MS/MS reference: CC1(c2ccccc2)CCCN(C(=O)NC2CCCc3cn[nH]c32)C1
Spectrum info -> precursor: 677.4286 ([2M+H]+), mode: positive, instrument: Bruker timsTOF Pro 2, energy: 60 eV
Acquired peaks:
+++, >30%: [219.1501 176.1450 121.0758]
++, 5-30%: [202.1236 220.1472 91.0568 339.2176 258.1184 206.0832]
Collision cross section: 254.2
